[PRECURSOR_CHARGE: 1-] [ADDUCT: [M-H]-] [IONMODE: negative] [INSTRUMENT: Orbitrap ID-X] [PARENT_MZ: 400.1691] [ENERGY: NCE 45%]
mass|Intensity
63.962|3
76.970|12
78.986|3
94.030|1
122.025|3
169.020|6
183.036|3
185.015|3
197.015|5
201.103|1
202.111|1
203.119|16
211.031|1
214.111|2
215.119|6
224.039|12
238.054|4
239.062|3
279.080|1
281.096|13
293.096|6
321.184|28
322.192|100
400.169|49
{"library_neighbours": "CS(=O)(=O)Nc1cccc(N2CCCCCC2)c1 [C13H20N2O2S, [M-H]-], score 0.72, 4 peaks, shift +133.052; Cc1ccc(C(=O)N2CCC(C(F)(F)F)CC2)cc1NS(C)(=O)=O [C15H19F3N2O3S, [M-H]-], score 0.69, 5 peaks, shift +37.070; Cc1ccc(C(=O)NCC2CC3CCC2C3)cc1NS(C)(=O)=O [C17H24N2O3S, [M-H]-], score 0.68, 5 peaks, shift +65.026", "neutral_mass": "401.1773", "candidate_formulas": "C21H27N3O3S (-2.3 ppm), C13H26ClF2N7O3 (+2.5 ppm), C13H25F6N3O4 (+3.6 ppm); 53 CHNOPSFCl formulas within 5 ppm", "formula": "C21H27N3O3S", "class": "Organooxygen compounds / Carbonyl compounds", "smiles": "O=S(C)(=O)Nc1ccc(C(=O)C2CCN(CCc3cccc(C)n3)CC2)cc1", "name": "N-[4-[1-[2-(6-methylpyridin-2-yl)ethyl]piperidine-4-carbonyl]phenyl]methanesulfonamide"}
